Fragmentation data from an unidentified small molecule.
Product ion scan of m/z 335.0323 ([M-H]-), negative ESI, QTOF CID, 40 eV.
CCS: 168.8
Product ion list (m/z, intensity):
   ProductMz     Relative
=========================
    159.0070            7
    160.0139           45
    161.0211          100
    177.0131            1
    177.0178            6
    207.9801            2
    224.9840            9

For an [M-H]- ion, the uncharged species has mass 335.0323 + 1.0073 = 336.0396 Da.
Candidates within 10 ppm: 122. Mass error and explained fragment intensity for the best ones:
C13H15F2O4PS -0.3 ppm, 100%
C14H9FN2O7 +0.6 ppm, 100%
C12H11F3N2O4S +1.2 ppm, 100%
C10H8N8O4S +1.9 ppm, 100%
C11H10F2N2O8 -2.8 ppm, 100%
C12H11F3N2O4S and C14H9FN2O7 explain the fragments about equally well. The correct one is C12H11F3N2O4S (+1.2 ppm, RDBE 7).
Can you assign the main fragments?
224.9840 C7H4F3O3S-, loss of C5H6N2O
160.0139 C7H3F3O-, loss of C5H7N2O3S
159.0070 C7H2F3O-, loss of C5H8N2O3S
Putative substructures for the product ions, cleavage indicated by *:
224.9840 *S(=O)(=O)c1cc(O)cc(C(F)(F)F)c1
160.0139 *c1cc(O)cc(C(F)(F)F)c1
159.0070 *c1cc(O)cc(C(F)(F)F)c1
Record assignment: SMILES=Cc1noc(C)c1NS(=O)(=O)c1cc(O)cc(C(F)(F)F)c1; formula=C12H11F3N2O4S
